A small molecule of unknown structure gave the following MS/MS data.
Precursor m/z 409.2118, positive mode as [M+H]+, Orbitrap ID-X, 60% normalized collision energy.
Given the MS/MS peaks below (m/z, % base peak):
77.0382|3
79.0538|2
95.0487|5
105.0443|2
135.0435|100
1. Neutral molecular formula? C24H28N2O4
2. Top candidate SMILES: N1(C(=O)c2ccccc2OC)CCC(COc2ccccc2C(=O)NC2CC2)CC1
